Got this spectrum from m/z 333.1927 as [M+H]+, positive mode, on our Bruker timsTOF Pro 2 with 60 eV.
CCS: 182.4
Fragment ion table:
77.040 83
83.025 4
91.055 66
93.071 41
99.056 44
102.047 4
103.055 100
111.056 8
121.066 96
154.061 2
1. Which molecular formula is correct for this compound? C17H24N4O3
2. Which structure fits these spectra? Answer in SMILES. Cc1noc(CCNC(=O)NC(C)c2cccc(OC(C)C)c2)n1
